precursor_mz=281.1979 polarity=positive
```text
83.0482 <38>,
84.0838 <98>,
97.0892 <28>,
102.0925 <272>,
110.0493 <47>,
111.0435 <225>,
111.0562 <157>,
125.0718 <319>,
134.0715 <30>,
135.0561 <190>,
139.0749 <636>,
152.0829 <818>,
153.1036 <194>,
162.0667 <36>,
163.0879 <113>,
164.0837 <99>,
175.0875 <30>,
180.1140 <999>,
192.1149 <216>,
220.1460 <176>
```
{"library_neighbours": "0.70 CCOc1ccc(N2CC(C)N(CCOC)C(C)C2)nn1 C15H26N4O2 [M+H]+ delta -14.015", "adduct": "[M+H]+", "formula": "C14H24N4O2", "fragments": "220.1460 C12H18N3O+; 192.1149 C10H14N3O+; 180.1140 C9H14N3O+; 152.0829 C7H10N3O+; 135.0561 C7H7N2O+; 125.0718 C6H9N2O+; 111.0562 C5H7N2O+; 102.0925 C5H12NO+", "smiles": "CCn1ccnc(N2CC(C)N(CCO)C(C)C2)c1=O", "instrument": "Bruker timsTOF Pro 2", "collision_energy": "40 eV", "ccs": "168.7"}
